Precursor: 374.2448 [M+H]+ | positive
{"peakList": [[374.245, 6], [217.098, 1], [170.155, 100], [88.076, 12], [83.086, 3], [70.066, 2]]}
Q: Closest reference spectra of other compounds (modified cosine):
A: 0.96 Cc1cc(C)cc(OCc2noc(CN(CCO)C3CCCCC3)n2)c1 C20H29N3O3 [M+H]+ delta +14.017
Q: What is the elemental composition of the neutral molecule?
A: C21H31N3O3
Q: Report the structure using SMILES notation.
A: Cc1cc(C)cc(OCc2noc(CN(CC(C)O)C3CCCCC3)n2)c1
Q: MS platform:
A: Bruker timsTOF Pro 2
Q: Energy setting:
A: 20/40/60 eV combined
Q: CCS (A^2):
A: 189.4
